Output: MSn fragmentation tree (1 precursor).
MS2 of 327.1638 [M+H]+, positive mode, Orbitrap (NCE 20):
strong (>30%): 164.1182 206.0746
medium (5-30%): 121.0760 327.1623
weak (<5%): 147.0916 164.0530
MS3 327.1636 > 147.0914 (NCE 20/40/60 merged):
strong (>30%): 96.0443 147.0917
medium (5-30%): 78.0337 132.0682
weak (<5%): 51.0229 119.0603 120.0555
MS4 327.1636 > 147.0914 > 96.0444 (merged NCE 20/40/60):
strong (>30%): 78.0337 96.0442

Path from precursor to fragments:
C18H23N4S+ -(C9H12N2S)-> C9H11N2+
1. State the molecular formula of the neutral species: C18H22N4S
2. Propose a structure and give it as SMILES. Cc1ccc(NC(=S)N2CCN(c3ccccn3)CC2)c(C)c1
